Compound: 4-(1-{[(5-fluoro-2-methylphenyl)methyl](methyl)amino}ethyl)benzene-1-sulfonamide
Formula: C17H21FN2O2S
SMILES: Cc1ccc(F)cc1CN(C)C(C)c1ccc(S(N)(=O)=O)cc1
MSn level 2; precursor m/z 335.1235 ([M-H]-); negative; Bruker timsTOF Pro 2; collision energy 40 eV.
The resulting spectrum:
118.067;0.09|133.078;0.10|155.005;0.03|182.029;1.00|183.036;0.57
197.040;0.40|335.123;0.06
CCS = 188.6
